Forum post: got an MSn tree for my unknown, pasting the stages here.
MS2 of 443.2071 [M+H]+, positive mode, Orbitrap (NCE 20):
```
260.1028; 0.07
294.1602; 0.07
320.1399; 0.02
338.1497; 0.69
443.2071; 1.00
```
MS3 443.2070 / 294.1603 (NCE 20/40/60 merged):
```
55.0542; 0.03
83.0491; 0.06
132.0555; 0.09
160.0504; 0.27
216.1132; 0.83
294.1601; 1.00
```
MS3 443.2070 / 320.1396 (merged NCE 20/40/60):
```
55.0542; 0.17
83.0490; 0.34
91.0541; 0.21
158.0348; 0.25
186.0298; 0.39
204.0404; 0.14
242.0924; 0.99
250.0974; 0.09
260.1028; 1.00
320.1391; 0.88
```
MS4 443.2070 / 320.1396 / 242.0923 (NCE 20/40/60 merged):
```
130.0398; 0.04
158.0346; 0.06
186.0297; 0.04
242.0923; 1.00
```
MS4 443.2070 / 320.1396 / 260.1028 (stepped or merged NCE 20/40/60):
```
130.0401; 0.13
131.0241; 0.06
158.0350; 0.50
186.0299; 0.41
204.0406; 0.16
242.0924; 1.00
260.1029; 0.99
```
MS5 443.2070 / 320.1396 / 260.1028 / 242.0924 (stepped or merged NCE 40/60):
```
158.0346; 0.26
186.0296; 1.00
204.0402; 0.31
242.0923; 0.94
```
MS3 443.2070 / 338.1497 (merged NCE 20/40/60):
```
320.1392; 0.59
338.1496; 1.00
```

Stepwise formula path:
C26H27N4O3+, minus C8H7NO2 gives C18H20N3O+
C26H27N4O3+, minus C7H9NO gives C19H18N3O2+, minus C6H6 gives C13H12N3O2+
C26H27N4O3+, minus C7H7N gives C19H20N3O3+
Formula	C26H26N4O3
Smiles	N1C2=C(C(=O)CC(C)(C)C2)C(c2ccccc2)n2ncc(C(=O)Nc3cccc(OC)c3)c21
